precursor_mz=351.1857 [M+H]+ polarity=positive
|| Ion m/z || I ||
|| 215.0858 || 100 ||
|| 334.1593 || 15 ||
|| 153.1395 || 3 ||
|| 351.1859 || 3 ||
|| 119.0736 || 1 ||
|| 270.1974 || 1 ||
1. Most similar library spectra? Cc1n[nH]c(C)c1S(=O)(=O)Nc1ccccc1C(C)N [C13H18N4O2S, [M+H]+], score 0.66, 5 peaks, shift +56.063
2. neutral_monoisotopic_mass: 350.1776
3. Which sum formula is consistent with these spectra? C17H26N4O2S
4. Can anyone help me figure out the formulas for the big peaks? 334.1593 C17H24N3O2S+, 153.1395 C9H17N2+
5. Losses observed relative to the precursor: H3N (ammonia) to 334.1593
6. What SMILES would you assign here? Cc1nn(CC(C)C)c(C)c1S(=O)(=O)NCC(N)c1ccccc1
7. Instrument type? Bruker timsTOF Pro 2
8. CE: 20 eV
9. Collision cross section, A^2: 191.2
